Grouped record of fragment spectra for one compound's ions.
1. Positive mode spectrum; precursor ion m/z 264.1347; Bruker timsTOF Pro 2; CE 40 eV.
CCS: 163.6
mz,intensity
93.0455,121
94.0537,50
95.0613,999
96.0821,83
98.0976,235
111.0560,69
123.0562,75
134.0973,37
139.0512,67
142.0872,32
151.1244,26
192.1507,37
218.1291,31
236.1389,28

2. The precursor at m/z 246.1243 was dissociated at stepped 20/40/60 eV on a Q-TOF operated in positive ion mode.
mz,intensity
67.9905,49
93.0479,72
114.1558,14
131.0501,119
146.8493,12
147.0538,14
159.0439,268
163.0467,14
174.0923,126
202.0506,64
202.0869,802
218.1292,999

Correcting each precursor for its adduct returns 263.1274 from 264.1347 as [M+H]+; 263.1276 from 246.1243 as [M+H-H2O]+.
{"formula": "C13H17N3O3", "fragments": "from the [M+H]+ precursor, 123.0562 C6H7N2O+, 98.0976 C6H12N+, 96.0821 C6H10N+, 95.0613 C5H7N2+, 93.0455 C5H5N2+", "smiles": "Cc1nccc(C(=O)N2CCCCCC2C(=O)O)n1"}
